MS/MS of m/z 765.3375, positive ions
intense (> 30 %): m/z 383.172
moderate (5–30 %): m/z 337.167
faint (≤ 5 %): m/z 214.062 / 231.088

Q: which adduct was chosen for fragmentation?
[2M+H]+
So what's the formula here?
C20H22N4O4
Connectivity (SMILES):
C1CCCC2CC(C(=O)O)N(C(=O)c3cc(C(N)=O)n(-c4ccccc4)n3)C12
Which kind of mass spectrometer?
Bruker timsTOF Pro 2
Collision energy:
40 eV
Collision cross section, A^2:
272.6
